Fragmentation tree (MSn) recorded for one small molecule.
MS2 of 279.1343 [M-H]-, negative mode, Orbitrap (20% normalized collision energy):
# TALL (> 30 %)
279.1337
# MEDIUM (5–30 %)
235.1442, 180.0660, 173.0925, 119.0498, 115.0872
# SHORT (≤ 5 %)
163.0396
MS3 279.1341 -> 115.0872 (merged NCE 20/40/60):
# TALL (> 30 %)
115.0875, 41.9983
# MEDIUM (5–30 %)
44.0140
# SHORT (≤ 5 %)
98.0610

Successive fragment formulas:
C14H19N2O4- -(C9H8O3)-> C5H11N2O-
{"formula": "C14H20N2O4", "smiles": "CC(C)C(N)C(=O)NC(Cc1ccc(O)cc1)C(=O)O", "name": "Val-Tyr"}
